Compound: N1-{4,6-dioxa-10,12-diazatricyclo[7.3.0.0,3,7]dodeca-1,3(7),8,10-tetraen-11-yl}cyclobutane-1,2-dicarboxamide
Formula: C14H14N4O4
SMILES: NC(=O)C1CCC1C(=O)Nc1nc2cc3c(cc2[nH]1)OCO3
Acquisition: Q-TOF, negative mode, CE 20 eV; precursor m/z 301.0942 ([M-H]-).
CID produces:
**HIGH (30-100%)** 176.047 [C8H6N3O2-],301.094 [C14H13N4O4-]
**MID (5-30%)** 124.040 [C6H6NO2-],147.044,148.051 [C7H6N3O-]
CCS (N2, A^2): 182.1
